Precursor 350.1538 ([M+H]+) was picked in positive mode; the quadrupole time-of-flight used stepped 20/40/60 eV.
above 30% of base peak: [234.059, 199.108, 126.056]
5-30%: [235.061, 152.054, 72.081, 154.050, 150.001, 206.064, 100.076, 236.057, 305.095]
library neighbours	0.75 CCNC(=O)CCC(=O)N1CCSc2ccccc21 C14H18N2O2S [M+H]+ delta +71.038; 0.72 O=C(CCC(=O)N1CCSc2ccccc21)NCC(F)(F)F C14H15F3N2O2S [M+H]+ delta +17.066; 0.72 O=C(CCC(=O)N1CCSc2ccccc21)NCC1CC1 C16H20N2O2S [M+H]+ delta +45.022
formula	C17H23N3O3S
fragments	234.059 C12H12NO2S+; 206.064 C11H12NOS+; 199.108 C9H15N2O3+; 154.050 C7H8NO3+; 152.054 C8H10NS+; 150.001 C7H4NOS+; 126.056 C6H8NO2+; 72.081 C4H10N+
smiles	c1ccc2c(c1)N(C(=O)CCC(=O)NC(C)C(=O)NCC)CCS2
